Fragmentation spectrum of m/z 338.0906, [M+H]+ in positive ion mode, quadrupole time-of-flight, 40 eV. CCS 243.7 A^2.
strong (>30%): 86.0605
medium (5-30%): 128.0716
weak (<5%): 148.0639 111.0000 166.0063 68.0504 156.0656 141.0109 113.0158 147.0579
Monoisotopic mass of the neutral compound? 337.0829. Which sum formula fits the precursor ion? C15H17ClN3O4+. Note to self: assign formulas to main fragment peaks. 128.0716 C6H10NO2+, 111.0000 C6H4Cl+, 86.0605 C4H8NO+. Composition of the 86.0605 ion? C4H8NO+. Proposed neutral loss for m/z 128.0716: C9H7ClN2O2. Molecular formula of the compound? C15H16ClN3O4. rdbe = 9. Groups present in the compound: amide, alcohol, benzene ring, pyrrolidine, aryl chloride. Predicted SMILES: CC(=O)N1CC(O)CC1c1nc(COc2ccc(Cl)cc2)no1.
